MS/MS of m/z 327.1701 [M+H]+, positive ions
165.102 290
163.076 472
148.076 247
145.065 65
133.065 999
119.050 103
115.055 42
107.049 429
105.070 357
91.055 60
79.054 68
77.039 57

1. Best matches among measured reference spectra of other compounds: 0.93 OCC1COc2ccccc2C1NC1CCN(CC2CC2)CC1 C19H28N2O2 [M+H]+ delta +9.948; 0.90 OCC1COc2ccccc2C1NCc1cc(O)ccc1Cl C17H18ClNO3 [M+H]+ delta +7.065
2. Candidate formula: C19H22N2O3
3. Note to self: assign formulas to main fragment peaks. 165.102 C9H13N2O+, 163.076 C10H11O2+, 148.076 C9H10NO+, 133.065 C9H9O+, 119.050 C8H7O+, 107.049 C7H7O+, 105.070 C8H9+, 79.054 C6H7+
4. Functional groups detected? amide, alcohol, secondary amine, benzene ring
5. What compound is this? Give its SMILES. c1ccc(C(=O)NC)cc1CNC1c2ccccc2OCC1CO
6. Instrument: Bruker timsTOF Pro 2
7. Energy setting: stepped 20/40/60 eV
8. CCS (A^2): 174.3
